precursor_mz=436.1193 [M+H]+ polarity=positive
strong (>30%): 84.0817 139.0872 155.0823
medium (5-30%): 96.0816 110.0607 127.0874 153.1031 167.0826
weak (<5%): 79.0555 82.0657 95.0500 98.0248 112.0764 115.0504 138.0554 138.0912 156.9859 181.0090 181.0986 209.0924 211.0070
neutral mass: 435.1110
formula: C19H19ClFN5O4
smiles: O=C(CCN1C(=O)NC2(CCCC2)C1=O)NCc1noc(-c2ccc(Cl)cc2F)n1
instrument: Bruker timsTOF Pro 2
collision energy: 60 eV
ccs: 205.9
